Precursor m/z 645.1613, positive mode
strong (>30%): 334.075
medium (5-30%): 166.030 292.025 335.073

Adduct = [2M+Na]+
Formula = C14H18ClN3OS
Smiles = C=CCSCC(=O)N1CCN(c2ncccc2Cl)CC1
Instrument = Bruker timsTOF Pro 2
Collision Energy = 60 eV
Ccs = 263.5
